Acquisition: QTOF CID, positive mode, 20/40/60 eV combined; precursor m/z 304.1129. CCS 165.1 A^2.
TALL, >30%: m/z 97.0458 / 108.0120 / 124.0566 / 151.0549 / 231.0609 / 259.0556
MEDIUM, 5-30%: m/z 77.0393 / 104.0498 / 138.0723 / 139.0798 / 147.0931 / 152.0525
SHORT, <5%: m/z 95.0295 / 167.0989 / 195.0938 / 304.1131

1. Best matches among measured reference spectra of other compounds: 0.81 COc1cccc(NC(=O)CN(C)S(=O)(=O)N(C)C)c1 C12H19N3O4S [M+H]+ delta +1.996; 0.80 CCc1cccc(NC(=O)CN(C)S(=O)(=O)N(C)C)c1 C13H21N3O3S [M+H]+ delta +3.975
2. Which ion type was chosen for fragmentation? [M+H]+
3. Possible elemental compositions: C12H15F6NO (-0.5 ppm), C12H18FN3O3S (+1.1 ppm), C14H19ClFNO3 (+6.2 ppm), C8H18FN3O8 (-7.2 ppm); 47 CHNOPSFCl formulas within 10 ppm
4. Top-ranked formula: C12H18FN3O3S
5. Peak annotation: 259.0556 C10H12FN2O3S+; 231.0609 C9H12FN2O2S+; 124.0566 C7H7FN+
6. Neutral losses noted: C2H7N (dimethylamine or ethylamine) to 259.0556
7. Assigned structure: Cc1ccc(F)c(NC(=O)CN(C)S(=O)(=O)N(C)C)c1
